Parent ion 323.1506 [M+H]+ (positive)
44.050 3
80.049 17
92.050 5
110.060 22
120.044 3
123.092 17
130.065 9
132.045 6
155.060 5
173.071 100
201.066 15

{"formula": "C18H18N4O2", "fragments": "201.066 C11H9N2O2+, 173.071 C10H9N2O+, 155.060 C10H7N2+, 132.045 C8H6NO+, 123.092 C7H11N2+, 92.050 C6H6N+, 80.049 C5H6N+", "smiles": "CN(Cc1ccccn1)C(=O)CCc1nc2ccccc2c(=O)[nH]1", "instrument": "Orbitrap ID-X", "collision_energy": "60% (normalized)"}
